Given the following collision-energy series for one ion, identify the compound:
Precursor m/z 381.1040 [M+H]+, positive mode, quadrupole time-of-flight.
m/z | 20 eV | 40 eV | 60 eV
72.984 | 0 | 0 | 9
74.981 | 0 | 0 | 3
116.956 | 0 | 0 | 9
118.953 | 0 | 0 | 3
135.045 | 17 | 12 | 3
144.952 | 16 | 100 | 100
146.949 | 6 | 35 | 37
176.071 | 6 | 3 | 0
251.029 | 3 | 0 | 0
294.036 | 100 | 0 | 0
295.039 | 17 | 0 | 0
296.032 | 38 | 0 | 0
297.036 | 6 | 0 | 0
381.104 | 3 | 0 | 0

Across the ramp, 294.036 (C14H13ClNO2S+) is the base peak at the low end and 144.952 (C5H2ClOS+) at the high end.
Which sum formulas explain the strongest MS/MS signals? 294.036 C14H13ClNO2S+; 144.952 C5H2ClOS+. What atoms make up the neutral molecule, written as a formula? C18H21ClN2O3S. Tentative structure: COc1ccc(C(CNC(=O)c2ccc(Cl)s2)N2CCOCC2)cc1. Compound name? 5-chloro-N-[2-(4-methoxyphenyl)-2-(morpholin-4-yl)ethyl]thiophene-2-carboxamide.
